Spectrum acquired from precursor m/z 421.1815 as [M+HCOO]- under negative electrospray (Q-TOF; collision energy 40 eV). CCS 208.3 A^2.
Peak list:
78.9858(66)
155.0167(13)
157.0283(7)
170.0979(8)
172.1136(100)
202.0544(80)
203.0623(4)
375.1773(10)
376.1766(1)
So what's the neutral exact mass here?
376.1821
Formula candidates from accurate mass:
C20H28N2O3S (+3.3 ppm), C12H24N8O6 (+3.8 ppm), C14H29N6O2PS (+6.0 ppm), C17H26F2N2O5 (+6.2 ppm), C10H30ClN8O3P (-9.0 ppm); 75 CHNOPSFCl formulas within 10 ppm
Which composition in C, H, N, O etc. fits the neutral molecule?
C20H28N2O3S
Key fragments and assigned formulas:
375.1773 C20H27N2O3S-; 202.0544 C8H12NO3S-; 172.1136 C12H14N-; 170.0979 C12H12N-; 78.9858 CH3O2S-
Title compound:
N-(4-methanesulfonylcyclohexyl)-4-(3-methylphenyl)-1,2,3,6-tetrahydropyridine-1-carboxamide
Best-matching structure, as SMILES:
Cc1cccc(C2=CCN(C(=O)NC3CCC(S(C)(=O)=O)CC3)CC2)c1
